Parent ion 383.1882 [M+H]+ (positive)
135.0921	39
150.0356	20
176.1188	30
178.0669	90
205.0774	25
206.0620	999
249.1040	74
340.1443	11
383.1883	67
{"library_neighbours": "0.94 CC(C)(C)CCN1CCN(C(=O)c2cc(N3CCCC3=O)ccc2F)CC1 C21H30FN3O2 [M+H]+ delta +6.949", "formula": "C21H23FN4O2", "fragments": "249.1040 C13H14FN2O2+, 206.0620 C11H9FNO2+, 178.0669 C10H9FNO+", "smiles": "Cc1ccnc(N2CCN(C(=O)c3cc(N4CCCC4=O)ccc3F)CC2)c1", "name": "1-{4-fluoro-3-[4-(4-methylpyridin-2-yl)piperazine-1-carbonyl]phenyl}pyrrolidin-2-one", "instrument": "Bruker timsTOF Pro 2", "collision_energy": "40 eV", "ccs": "186.4"}
